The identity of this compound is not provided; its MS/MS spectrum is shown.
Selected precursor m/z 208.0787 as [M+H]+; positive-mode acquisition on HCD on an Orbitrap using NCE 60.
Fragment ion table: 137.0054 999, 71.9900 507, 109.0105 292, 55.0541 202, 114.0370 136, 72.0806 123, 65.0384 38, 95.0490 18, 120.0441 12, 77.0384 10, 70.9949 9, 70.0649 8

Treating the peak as [M+H]+ leaves a neutral of 208.0787 - 1.0073 = 207.0714 Da.
5 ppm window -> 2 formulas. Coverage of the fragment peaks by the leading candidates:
C11H13NOS -1.7 ppm, 100%
C8H11F2NO3 +3.5 ppm, 17%
m/z 137.0054: C7H5OS+ (C11H13NOS); unassigned (C8H11F2NO3).
In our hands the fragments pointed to C11H13NOS: -1.7 ppm, RDBE 6.
Going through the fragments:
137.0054 C7H5OS+, loss of pyrrolidine (C4H9N)
114.0370 C5H8NS+, loss of C6H6O
109.0105 C6H5S+, loss of C5H9NO
71.9900 C2H2NS+, loss of C9H12O
55.0541 C4H7+, loss of C7H7NOS
Proposed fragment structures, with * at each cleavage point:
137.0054 *C(=S)c1ccccc1O
114.0370 *C(=S)N1CCCC1
55.0541 *CCCC*
The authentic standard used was K-Ras-IN-1, C11H13NOS, SMILES Oc1ccccc1C(=S)N1CCCC1.
